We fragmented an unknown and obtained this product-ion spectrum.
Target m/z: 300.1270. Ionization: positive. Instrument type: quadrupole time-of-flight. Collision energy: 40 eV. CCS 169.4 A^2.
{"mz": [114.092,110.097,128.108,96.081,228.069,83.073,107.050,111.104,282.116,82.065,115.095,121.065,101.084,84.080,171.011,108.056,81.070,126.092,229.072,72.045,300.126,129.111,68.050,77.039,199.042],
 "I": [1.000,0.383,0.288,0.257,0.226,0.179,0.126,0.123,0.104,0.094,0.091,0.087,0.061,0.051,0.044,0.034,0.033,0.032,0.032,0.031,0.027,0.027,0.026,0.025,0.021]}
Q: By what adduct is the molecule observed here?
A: [M+H]+
Q: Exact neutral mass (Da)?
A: 299.1191
Q: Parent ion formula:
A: C14H22NO4S+
Q: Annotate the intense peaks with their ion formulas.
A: 128.108 C7H14NO+; 114.092 C6H12NO+; 110.097 C7H12N+
Q: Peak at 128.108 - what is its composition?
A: C7H14NO+
Q: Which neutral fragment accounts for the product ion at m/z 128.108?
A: C7H8O3S
Q: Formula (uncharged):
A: C14H21NO4S
Q: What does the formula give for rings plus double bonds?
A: 5
Q: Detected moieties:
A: alcohol; methoxy; tertiary amine; benzene ring; piperidine
Q: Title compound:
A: 1-[2-(3-methoxybenzenesulfonyl)ethyl]piperidin-4-ol
Q: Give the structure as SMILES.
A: C(CS(=O)(=O)c1cccc(OC)c1)N1CCC(O)CC1
